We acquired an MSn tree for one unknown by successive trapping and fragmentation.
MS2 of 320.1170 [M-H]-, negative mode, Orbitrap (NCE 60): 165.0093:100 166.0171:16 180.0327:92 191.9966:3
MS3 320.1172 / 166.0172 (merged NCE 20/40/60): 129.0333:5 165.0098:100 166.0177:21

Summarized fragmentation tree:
C16H19ClN3O2-, minus C9H14O2 gives C7H5ClN3-
Deduce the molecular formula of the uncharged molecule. C16H20ClN3O2. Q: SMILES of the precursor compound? Cn1c(NC(=O)CCC2CCOCC2)nc2c(Cl)cccc21.
